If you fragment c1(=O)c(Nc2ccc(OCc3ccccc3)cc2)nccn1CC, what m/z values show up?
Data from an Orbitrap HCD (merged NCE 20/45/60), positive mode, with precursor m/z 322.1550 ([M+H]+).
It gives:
(322.1551) 71 | (231.1002) 19 | (230.0926) 9 | (203.1053) 21 | (202.0975) 32 | (202.0613) 7 | (174.0664) 26 | (91.0541) 100
